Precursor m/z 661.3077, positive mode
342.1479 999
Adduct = [2M+Na]+
Neutral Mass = 319.1584
Formula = C18H22FNO3
Fragments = 342.1479 C18H22FNNaO3+
Instrument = Bruker timsTOF Pro 2
Collision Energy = 40 eV
Ccs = 252.4
